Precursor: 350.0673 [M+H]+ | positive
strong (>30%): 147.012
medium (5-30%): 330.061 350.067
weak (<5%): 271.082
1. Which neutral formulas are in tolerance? C14H14F3NO4S (+1.3 ppm), C10H19ClF2N3O2PS (+2.3 ppm), C14H11F4NO5 (+7.7 ppm), C10H21Cl2N3O4S (-8.5 ppm); 100 CHNOPSFCl formulas within 10 ppm
2. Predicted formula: C14H14F3NO4S
3. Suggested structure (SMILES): CS(=O)(=O)C1(C(=O)N2CCOc3ccc(C(F)(F)F)cc32)CC1
4. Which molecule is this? 4-(1-methanesulfonylcyclopropanecarbonyl)-6-(trifluoromethyl)-3,4-dihydro-2H-1,4-benzoxazine
5. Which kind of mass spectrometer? Bruker timsTOF Pro 2
6. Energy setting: 20 eV
7. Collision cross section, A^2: 166.0
